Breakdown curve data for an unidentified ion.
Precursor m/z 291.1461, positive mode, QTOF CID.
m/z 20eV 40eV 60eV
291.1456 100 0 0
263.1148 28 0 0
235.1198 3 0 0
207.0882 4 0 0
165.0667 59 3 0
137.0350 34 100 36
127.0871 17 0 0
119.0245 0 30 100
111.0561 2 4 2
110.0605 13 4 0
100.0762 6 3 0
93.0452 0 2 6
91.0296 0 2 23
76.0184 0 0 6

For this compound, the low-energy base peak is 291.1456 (C14H19N4O3+) and the high-energy base peak is 119.0245 (C6H3N2O+).
- What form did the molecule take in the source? [M+H]+
- Peak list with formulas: 263.1148 C12H15N4O3+, 165.0667 C8H9N2O2+, 137.0350 C6H5N2O2+, 127.0871 C6H11N2O+, 119.0245 C6H3N2O+, 110.0605 C6H8NO+, 91.0296 C5H3N2+
- Determine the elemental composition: C14H18N4O3
- Which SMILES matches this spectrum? CCOc1ccc(NC(=O)Nc2c(C)noc2CC)cn1
